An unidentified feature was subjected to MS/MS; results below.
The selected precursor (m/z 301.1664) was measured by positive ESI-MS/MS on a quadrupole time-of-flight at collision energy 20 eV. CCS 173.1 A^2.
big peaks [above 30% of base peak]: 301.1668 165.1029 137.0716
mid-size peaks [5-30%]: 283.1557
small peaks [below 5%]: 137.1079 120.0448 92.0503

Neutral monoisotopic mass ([M+H]+): 301.1664 - 1.0073 = 300.1591 Da
Of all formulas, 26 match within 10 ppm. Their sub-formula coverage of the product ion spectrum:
C16H20N4O2 +1.7 ppm, 98%
C13H21FN4O3 -2.1 ppm, 94%
C14H25N2O3P -3.9 ppm, 96%
C9H17FN10O +6.8 ppm, 98%
C13H24N4O2S -9.6 ppm, 94%
Equal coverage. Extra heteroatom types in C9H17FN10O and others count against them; C16H20N4O2 stands (+1.7 ppm, RDBE 9).
Fragment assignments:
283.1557 C16H19N4O+, loss of water (H2O)
165.1029 C9H13N2O+, loss of C7H8N2O
137.1079 C8H13N2+, loss of C8H8N2O2
137.0716 C7H9N2O+, loss of C9H12N2O
Result: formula C16H20N4O2, SMILES CCc1n[nH]c(=O)c(CNC(=O)c2cccc(C)n2)c1CC
Caveat: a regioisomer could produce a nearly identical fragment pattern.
